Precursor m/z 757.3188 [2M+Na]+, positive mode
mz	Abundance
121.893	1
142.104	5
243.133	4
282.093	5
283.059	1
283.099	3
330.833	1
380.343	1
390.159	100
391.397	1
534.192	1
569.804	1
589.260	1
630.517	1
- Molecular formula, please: C19H21N5O3
- Identified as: N7-[2-(3-methylphenoxy)butyl]pyrazolo[1,5-a]pyrimidine-3,7-dicarboxamide
- Inferred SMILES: CCC(CNC(=O)c1ccnc2c(C(N)=O)cnn12)Oc1cccc(C)c1
- MS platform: Bruker timsTOF Pro 2
- Which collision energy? 60 eV
- Collision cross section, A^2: 260.5
